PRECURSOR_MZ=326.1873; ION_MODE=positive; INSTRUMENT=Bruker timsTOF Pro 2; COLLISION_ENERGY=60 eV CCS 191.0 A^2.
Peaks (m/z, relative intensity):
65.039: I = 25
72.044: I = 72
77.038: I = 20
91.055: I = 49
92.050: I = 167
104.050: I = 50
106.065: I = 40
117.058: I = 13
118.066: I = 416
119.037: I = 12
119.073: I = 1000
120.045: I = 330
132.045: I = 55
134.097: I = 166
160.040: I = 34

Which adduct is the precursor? [M+H]+
MONOISOTOPIC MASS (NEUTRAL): 325.1790
Major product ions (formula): 134.097 C9H12N+, 120.045 C7H6NO+, 119.073 C8H9N+, 118.066 C8H8N+, 92.050 C6H6N+
Product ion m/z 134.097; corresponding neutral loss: C10H12N2O2
Which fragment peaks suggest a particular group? 91.055 = benzyl/tropylium, 77.038 = phenyl
Which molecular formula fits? C19H23N3O2
Sum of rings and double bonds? 10
Q: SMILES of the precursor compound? CCc1ccccc1NCC(=O)Nc1ccc(C(=O)N(C)C)cc1
